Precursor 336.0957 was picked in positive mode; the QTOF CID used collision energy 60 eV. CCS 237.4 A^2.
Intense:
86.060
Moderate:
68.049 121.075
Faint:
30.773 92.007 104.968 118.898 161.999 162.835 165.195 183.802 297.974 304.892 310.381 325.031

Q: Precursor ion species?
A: [M+Na]+
Q: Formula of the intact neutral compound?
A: C16H15N3O4
Q: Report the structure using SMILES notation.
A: n1oc(C2CC(O)CN2C(C)=O)nc1-c1cc2ccccc2o1
